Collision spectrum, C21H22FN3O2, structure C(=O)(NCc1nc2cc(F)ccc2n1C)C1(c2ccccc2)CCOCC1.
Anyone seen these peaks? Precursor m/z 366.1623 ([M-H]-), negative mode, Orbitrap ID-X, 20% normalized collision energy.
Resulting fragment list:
115.0549/0.04; 145.0653/0.05; 159.0810/0.22; 161.0967/0.05; 204.0573/0.22; 366.1621/1.00
